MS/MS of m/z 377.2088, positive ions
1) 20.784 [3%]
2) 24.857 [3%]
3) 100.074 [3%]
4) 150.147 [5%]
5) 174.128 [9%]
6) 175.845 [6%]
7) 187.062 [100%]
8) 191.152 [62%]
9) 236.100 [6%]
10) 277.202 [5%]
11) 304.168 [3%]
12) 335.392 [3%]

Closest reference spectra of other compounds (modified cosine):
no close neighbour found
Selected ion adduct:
[M+H]+
Formulas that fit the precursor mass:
C21H24N6O (+1.0 ppm), C26H26F2 (+3.4 ppm), C19H34FO2PS (+3.7 ppm), C20H31F3OS (-8.6 ppm), C14H31ClF2N4O3 (-10.0 ppm); 61 CHNOPSFCl formulas within 10 ppm
So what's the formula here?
C21H24N6O
Substance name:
3-ethyl-1-methyl-N-[2-(1H-pyrazol-1-yl)pyridin-3-yl]-2,3,4,5-tetrahydro-1H-1,4-benzodiazepine-4-carboxamide
Q: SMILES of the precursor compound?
CCC1CN(C)c2ccccc2CN1C(=O)Nc1cccnc1-n1cccn1
Which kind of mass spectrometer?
Bruker timsTOF Pro 2
Energy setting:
20/40/60 eV combined
Collision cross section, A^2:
266.8
